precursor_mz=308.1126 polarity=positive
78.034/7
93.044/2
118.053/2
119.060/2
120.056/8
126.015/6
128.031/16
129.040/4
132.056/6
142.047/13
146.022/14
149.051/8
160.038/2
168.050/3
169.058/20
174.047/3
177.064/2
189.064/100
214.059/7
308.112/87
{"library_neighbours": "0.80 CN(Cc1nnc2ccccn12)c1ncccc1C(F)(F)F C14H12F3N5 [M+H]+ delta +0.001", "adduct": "[M+H]+", "formula": "C14H12F3N5", "fragments": "189.064 C8H8F3N2+, 169.058 C8H7F2N2+, 146.022 C6H3F3N+, 142.047 C7H6F2N+, 128.031 C6H4F2N+", "smiles": "CN(Cc1nnc2ccccn12)c1cccc(C(F)(F)F)n1", "instrument": "Bruker timsTOF Pro 2", "collision_energy": "stepped 20/40/60 eV", "ccs": "158.2"}
